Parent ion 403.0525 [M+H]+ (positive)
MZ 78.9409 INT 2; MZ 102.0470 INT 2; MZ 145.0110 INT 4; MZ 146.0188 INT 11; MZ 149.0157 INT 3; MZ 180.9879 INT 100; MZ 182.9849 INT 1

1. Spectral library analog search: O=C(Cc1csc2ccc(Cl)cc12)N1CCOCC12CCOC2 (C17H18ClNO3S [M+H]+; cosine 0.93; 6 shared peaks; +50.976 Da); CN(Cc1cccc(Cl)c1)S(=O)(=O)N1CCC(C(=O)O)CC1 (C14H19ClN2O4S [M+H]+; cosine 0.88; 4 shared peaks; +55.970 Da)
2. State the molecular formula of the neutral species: C19H15ClN2O4S
3. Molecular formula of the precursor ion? C19H16ClN2O4S+
4. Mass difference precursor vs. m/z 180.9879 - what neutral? C10H10N2O4
5. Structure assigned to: ethyl 3-[(3-chloro-1-benzothiophen-2-yl)methyl]-6-methyl-4-oxo-3H,4H-furo[2,3-d]pyrimidine-5-carboxylate
6. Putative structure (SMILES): CCOC(=O)c1c(C)oc2ncn(Cc3sc4ccccc4c3Cl)c(=O)c12
7. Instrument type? Bruker timsTOF Pro 2
8. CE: 60 eV
9. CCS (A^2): 190.5
